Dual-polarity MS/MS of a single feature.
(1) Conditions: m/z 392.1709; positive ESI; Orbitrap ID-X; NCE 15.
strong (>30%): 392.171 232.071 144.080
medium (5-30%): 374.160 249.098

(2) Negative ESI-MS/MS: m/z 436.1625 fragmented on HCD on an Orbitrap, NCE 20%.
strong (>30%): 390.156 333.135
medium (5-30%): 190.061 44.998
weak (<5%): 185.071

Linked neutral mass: 391.1636 from 392.1709 as [M+H]+, 391.1643 from 436.1625 as [M+HCOO]-
formula	C21H21N5O3
fragments	from the [M+HCOO]- precursor, 390.156 C21H20N5O3-, 190.061 C9H8N3O2-
smiles	Cc1cc(C(=O)NCCc2c[nH]c3ccccc23)c2c(=O)n(C)c(=O)n(C)c2n1
name	N-[2-(1H-INDOL-3-YL)ETHYL]-1,3,7-TRIMETHYL-2,4-DIOXO-1H,2H,3H,4H-PYRIDO[2,3-D]PYRIMIDINE-5-CARBOXAMIDE
